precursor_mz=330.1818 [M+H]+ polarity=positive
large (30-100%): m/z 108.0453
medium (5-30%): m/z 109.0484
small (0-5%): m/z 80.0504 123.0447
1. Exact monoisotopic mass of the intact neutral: 329.1739
2. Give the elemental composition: C18H23N3O3
3. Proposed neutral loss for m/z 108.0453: C12H18N2O2
4. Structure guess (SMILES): Cc1cc(C(=O)NC2CCN(C(=O)c3ccn(C)c3)CC2)c(C)o1
5. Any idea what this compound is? 2,5-dimethyl-N-[1-(1-methyl-1H-pyrrole-3-carbonyl)piperidin-4-yl]furan-3-carboxamide
6. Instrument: Bruker timsTOF Pro 2
7. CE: 40 eV
8. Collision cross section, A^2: 185.6
